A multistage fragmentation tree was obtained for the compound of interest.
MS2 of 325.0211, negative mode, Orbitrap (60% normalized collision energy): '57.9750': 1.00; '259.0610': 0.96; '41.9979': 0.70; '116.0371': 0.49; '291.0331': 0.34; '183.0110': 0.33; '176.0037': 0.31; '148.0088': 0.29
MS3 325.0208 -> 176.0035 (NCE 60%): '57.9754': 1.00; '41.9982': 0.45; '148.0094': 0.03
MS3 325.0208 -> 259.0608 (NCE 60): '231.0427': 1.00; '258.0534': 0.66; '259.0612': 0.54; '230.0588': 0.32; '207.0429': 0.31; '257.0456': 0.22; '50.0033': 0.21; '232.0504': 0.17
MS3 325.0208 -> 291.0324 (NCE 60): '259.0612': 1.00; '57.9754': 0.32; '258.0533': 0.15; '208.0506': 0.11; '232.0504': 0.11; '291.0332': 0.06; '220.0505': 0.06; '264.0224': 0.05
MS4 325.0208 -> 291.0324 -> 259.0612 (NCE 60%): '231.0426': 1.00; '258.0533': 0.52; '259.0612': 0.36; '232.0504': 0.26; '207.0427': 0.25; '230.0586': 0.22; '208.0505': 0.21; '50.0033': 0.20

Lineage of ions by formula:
C15H9N4OS2- -(H2S)-> C15H7N4OS- -(S)-> C15H7N4O-
1. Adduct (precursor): [M-H]-
2. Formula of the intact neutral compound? C15H10N4OS2
3. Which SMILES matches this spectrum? O=c1nc(SCc2cccc3nsnc23)[nH]c2ccccc12
